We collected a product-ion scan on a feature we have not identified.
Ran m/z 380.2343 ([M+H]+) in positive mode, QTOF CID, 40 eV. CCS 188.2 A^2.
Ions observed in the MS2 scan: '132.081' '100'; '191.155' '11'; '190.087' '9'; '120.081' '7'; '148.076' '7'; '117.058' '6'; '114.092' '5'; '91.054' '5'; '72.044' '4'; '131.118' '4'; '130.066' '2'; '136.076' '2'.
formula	C23H29N3O2
smiles	CCCN(C(=O)CCNC(=O)Cc1ccccc1)C1CCCc2cccnc21
name	3-(2-phenylacetamido)-N-propyl-N-(5,6,7,8-tetrahydroquinolin-8-yl)propanamide
